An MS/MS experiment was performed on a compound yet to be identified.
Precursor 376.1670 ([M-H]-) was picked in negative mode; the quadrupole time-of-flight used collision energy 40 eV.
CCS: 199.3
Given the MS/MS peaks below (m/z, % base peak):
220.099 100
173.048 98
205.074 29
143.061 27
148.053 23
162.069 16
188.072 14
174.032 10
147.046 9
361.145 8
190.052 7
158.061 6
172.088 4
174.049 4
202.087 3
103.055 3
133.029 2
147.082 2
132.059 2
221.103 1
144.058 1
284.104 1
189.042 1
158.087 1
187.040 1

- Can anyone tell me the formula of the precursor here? C22H22N3O3-
- What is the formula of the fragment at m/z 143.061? C9H7N2-
- Identify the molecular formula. C22H23N3O3
- What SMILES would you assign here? COc1ccc(OC)c(C2CC2C(=O)NCc2ncc(-c3ccccc3)[nH]2)c1
